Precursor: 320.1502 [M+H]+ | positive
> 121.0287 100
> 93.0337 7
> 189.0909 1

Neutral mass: 319.1420
Molecular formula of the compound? C17H21NO5
Proposed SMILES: O=C(O)C1CN(C(=O)c2ccc(OC3CCCC3)cc2)CCO1
MS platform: Bruker timsTOF Pro 2
Collision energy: 40 eV
Collision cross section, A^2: 180.2
